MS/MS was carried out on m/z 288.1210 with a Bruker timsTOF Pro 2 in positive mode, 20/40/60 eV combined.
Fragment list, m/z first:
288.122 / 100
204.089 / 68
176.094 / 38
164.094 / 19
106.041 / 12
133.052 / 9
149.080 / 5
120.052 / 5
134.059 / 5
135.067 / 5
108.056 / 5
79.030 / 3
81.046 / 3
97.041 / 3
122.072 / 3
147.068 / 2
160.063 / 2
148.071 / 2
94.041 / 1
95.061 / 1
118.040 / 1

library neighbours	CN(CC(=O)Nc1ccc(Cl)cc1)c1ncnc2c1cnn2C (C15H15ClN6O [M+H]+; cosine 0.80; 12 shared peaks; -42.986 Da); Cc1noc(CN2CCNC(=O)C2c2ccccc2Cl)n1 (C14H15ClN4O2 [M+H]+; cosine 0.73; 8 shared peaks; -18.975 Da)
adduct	[M+H]+
formula	C12H13N7O2
fragments	204.089 C9H10N5O+; 176.094 C8H10N5+; 164.094 C7H10N5+
smiles	CN(C)c1ncnc2c1ncn2CC(=O)Nc1ccon1
